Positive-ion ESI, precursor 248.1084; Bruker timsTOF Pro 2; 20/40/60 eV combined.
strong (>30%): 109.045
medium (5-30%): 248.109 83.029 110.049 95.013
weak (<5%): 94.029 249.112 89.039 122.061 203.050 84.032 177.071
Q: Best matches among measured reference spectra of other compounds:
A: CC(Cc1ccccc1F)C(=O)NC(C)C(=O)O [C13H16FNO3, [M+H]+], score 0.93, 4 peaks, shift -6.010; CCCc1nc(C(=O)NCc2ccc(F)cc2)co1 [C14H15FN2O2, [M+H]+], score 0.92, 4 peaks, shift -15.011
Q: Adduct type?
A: [M+H]+
Q: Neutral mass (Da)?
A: 247.1009
Q: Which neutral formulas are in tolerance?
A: C6H16ClF2N5O (-0.1 ppm), C14H14FNO2 (+1.1 ppm), C8H16F3NO4 (-8.2 ppm); 13 CHNOPSFCl formulas within 10 ppm
Q: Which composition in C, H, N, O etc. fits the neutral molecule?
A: C14H14FNO2
Q: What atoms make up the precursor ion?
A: C14H15FNO2+
Q: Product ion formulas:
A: 109.045 C7H6F+; 95.013 C5H3O2+; 94.029 C5H4NO+
Q: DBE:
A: 8
Q: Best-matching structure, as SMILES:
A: CCN(Cc1cccc(F)c1)C(=O)c1ccoc1
